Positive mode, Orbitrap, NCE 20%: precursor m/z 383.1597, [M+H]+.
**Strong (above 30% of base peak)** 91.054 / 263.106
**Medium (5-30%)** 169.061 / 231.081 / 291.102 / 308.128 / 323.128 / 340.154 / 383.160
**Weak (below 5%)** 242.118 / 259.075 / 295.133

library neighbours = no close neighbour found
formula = C21H22N2O5
fragments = 263.106 C18H15O2+; 169.061 C7H9N2O3+; 91.054 C7H7+
diagnostic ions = 91.054 = benzyl/tropylium
rdbe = 12
smiles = COC(=O)C1=C(C)NC(=O)NC1c1ccc(OCc2ccccc2)c(OC)c1
